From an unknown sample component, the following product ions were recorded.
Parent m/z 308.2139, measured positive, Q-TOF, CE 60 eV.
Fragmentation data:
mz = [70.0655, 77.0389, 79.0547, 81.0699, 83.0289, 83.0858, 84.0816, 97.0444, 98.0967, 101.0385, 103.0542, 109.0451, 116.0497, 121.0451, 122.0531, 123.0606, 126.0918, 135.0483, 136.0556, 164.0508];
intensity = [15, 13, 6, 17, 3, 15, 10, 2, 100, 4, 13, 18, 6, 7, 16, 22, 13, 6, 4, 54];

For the [M+H]+ case the neutral comes to 308.2139 - 1.0073 = 307.2066 Da.
Searched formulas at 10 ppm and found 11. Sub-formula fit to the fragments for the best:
C17H26FN3O +2.1 ppm, 97%
C17H29N3S -5.2 ppm, 55%
C20H25N3 +5.8 ppm, 55%
Discriminating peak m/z 123.0606: C17H26FN3O explains as C8H8F+; C20H25N3 has no candidate.
Preferred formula C17H26FN3O -- +2.1 ppm, RDBE 6, strongest fragment support.
With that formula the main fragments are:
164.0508 C9H7FNO+, loss of C8H20N2
123.0606 C8H8F+, loss of C9H19N3O
122.0531 C8H7F+, loss of C9H20N3O
109.0451 C7H6F+, loss of C10H21N3O; fluorobenzyl
98.0967 C6H12N+, loss of C11H15FN2O
83.0858 C6H11+, loss of C11H16FN3O
81.0699 C6H9+, loss of C11H18FN3O
Identification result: N-({3-[(dimethylamino)methyl]-4-fluorophenyl}methyl)-2-methylpiperidine-1-carboxamide (C17H26FN3O) with SMILES C1(C)CCCCN1C(=O)NCc1ccc(F)c(CN(C)C)c1.
